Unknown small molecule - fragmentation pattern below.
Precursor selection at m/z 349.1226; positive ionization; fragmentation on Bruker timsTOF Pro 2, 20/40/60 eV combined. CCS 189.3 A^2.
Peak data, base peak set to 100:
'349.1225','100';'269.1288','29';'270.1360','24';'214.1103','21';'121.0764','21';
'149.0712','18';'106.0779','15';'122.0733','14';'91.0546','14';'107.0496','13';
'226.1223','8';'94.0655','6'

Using [M+H]+, the arithmetic 349.1226 - 1.0073 gives 348.1153 Da for M.
95 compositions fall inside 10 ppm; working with C17H20N2O4S (+2.7 ppm; RDBE 9).
How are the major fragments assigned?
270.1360 C16H18N2O2+, loss of CH3O2S
269.1288 C16H17N2O2+, loss of CH4O2S
149.0712 C8H9N2O+, loss of C9H12O3S
122.0733 C8H10O+, loss of C9H11N2O3S
121.0764 C7H9N2+, loss of C10H12O4S
107.0496 C7H7O+, loss of C10H14N2O3S
106.0779 C8H10+, loss of C9H11N2O4S
91.0546 C7H7+, loss of C10H14N2O4S
Assigned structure Cc1ccc(Oc2ccc(NC(=O)C(C)S(C)(=O)=O)cn2)cc1C; molecular formula C17H20N2O4S.
Other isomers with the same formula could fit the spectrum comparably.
